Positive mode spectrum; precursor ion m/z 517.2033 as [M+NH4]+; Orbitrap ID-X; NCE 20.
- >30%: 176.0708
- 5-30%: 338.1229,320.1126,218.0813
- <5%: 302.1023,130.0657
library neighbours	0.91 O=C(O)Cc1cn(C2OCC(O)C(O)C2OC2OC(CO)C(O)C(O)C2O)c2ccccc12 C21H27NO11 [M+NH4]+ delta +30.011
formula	C22H29NO12
fragments	338.1229 C16H20NO7+, 320.1126 C16H18NO6+, 218.0813 C12H12NO3+, 176.0708 C10H10NO2+
diagnostic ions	130.0657 = indolylmethyl (quinolinium)
smiles	O=C(O)Cc1cn(C2OC(CO)C(O)C(O)C2OC2OC(CO)C(O)C(O)C2O)c2ccccc12
